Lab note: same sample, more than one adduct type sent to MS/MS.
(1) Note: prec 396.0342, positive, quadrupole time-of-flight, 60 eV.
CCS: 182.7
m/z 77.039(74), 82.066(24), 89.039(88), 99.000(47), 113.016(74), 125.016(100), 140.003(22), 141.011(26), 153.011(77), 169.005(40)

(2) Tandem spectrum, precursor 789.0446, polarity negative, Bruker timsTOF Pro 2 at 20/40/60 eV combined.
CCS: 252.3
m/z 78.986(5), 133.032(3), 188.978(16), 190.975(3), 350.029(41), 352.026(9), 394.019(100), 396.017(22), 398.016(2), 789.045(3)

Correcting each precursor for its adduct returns 395.0269 from 396.0342 as [M+H]+; 395.0259 from 789.0446 as [2M-H]-.
{"formula": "C14H18ClNO6S2", "fragments": "from the [M+H]+ precursor, 153.011 C8H6ClO+, 125.016 C7H6Cl+, 113.016 C6H6Cl+, 89.039 C7H5+, 77.039 C6H5+", "smiles": "Cc1c(Cl)cc(S(=O)(=O)N2CCC(CS(C)(=O)=O)C2)cc1C(=O)O"}
